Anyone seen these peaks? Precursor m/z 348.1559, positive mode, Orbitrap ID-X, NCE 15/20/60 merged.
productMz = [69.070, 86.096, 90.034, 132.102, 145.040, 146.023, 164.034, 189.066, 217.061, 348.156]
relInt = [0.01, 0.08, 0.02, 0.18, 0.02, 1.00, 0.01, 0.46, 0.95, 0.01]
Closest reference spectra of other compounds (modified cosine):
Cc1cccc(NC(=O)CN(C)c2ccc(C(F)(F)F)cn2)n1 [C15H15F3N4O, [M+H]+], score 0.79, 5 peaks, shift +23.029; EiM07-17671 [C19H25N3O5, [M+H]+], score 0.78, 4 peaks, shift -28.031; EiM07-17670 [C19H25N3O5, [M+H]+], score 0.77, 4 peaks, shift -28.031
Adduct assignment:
[M+H]+
Which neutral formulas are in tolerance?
C16H27FNO2PS (+0.6 ppm), C17H21N3O5 (+1.4 ppm), C15H23F2N3O2S (+2.1 ppm), C12H22ClN7O3 (+3.9 ppm); 29 CHNOPSFCl formulas within 5 ppm
Molecular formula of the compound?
C17H21N3O5
Which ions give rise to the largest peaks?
217.061 C11H9N2O3+, 189.066 C10H9N2O2+, 146.023 C8H4NO2+, 132.102 C6H14NO2+, 86.096 C5H12N+
Which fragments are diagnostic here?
86.096 = leucine/isoleucine immonium
What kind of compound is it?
Carboxylic acids and derivatives
Substructure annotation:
carboxylic acid; amide; benzene ring; pyrimidine
Name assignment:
EiM07-17663
Assigned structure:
CCC(C)C(NC(=O)C(C)n1c(=O)[nH]c2ccccc2c1=O)C(=O)O
